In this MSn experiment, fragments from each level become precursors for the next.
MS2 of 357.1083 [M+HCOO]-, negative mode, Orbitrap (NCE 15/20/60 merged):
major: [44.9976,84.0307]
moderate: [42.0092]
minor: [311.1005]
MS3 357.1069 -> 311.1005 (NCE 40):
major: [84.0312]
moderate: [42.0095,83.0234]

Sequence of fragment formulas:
C13H18ClN6O4- -(CH2O2)-> C12H16ClN6O2-
FORMULA	C12H17ClN6O2
SMILES	CCOc1cc(CNn2nnnc2N)cc(Cl)c1OCC
